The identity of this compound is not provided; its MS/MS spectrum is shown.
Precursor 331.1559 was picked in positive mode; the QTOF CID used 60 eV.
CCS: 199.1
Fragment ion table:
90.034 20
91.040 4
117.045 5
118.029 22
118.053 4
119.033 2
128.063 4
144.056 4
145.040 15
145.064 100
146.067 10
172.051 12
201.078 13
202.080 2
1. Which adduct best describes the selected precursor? [M+H]+
2. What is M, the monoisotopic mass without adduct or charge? 330.1481
3. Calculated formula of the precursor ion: C20H19N4O+
4. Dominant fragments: 145.064 C10H9O+, 118.029 C7H4NO+, 90.034 C6H4N+
5. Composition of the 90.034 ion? C6H4N+
6. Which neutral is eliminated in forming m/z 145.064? C10H10N4
7. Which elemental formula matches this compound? C20H18N4O
8. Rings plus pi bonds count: 14
9. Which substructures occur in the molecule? amide, benzene ring
10. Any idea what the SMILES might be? O=C(c1ccc(-n2cncn2)cc1)N1CC=C(c2ccccc2)CC1
11. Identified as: 4-phenyl-1-[4-(1H-1,2,4-triazol-1-yl)benzoyl]-1,2,3,6-tetrahydropyridine
